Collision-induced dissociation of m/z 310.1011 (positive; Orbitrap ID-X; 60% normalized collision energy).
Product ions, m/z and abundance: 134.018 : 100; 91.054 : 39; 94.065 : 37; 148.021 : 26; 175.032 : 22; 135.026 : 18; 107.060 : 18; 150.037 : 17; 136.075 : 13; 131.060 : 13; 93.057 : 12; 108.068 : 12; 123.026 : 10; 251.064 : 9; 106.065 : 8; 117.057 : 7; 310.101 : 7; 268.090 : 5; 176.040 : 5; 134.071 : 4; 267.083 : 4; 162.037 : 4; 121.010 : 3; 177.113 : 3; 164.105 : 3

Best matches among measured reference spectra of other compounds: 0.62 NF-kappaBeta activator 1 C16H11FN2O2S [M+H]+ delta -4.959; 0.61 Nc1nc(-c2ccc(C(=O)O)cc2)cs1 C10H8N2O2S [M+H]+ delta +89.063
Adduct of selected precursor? [M+H]+
Identify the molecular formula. C17H15N3OS
MS2 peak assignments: 175.032 C9H7N2S+; 107.060 C6H7N2+; 94.065 C6H8N+
How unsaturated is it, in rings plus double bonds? 12
Elucidated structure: CC(=O)Nc1ccc(Nc2nc(-c3ccccc3)cs2)cc1
